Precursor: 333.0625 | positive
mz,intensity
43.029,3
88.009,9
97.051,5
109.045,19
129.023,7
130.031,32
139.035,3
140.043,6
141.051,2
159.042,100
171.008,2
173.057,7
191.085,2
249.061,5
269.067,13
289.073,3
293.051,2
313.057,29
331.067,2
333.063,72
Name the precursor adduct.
[M+H]+
Candidate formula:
C12H11F3N4O2S
Functional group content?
methoxy, carbamate, thioether, benzene ring, trifluoromethyl
What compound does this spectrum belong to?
methyl 5-{[3-(trifluoromethyl)benzyl]sulfanyl}-4H-1,2,4-triazol-3-ylcarbamate
Give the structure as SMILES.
COC(=O)Nc1nc(SCc2cccc(C(F)(F)F)c2)n[nH]1
Which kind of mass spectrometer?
Orbitrap ID-X
Which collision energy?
merged NCE 20/30/60
